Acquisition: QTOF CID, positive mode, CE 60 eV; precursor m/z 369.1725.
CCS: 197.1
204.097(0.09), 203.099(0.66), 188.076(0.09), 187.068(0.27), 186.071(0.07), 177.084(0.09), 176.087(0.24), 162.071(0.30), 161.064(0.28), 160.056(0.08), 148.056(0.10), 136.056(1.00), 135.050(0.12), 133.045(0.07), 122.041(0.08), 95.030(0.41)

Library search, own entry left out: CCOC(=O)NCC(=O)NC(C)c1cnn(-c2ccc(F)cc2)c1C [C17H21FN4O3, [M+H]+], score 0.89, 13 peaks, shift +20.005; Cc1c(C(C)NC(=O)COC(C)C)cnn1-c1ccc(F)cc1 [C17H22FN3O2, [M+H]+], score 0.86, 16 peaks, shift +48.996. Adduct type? [M+H]+. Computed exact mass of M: 368.1649. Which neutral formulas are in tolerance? C20H21FN4O2 (+1.0 ppm), C13H29N4O4PS (+1.4 ppm), C15H22ClFN8 (+3.3 ppm), C15H24N6O3S (+5.9 ppm); 71 CHNOPSFCl formulas within 10 ppm. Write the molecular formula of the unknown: C20H21FN4O2. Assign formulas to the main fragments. 203.099 C12H12FN2+; 187.068 C11H8FN2+; 95.030 C6H4F+. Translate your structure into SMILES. c1(-n2ncc(C(C)NC(=O)c3onc4c3CCCC4)c2C)ccc(F)cc1.
